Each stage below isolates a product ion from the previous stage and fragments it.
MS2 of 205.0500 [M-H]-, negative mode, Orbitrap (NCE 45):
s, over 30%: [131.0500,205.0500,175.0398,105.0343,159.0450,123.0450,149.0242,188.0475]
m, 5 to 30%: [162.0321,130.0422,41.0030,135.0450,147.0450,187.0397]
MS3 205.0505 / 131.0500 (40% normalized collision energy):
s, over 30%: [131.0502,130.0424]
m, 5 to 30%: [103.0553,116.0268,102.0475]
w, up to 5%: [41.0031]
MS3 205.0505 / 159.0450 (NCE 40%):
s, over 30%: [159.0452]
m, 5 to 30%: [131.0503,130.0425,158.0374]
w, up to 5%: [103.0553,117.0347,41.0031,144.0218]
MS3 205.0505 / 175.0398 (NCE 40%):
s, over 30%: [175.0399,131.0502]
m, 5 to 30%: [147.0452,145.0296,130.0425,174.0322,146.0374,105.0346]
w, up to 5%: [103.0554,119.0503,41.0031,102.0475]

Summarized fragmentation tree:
C11H9O4-, minus C2H2O3 gives C9H7O-
C11H9O4-, minus CH2O2 gives C10H7O2-
C11H9O4-, minus CH2O gives C10H7O3-
{"formula": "C11H10O4", "smiles": "Cc1cc(O)cc2c(=O)oc(CO)cc12", "name": "7-Hydroxy-3-(hydroxymethyl)-5-methylisochromen-1-one"}
